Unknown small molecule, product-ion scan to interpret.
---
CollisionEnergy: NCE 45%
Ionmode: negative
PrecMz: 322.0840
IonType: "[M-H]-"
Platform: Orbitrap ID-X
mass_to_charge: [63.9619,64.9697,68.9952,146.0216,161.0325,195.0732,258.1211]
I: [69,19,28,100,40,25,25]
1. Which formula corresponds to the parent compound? C12H16F3N3O2S
2. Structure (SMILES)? CN1CCC(NS(=O)(=O)c2cccnc2C(F)(F)F)CC1
